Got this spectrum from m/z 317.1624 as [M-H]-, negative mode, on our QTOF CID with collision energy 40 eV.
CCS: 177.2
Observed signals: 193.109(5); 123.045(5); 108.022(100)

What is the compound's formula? C16H22N4O3. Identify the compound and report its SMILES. C(CN1CCCCC1c1nc(=O)[nH][nH]1)Oc1ccc(OC)cc1. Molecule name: 5-{1-[2-(4-methoxyphenoxy)ethyl]piperidin-2-yl}-2,3-dihydro-1H-1,2,4-triazol-3-one.
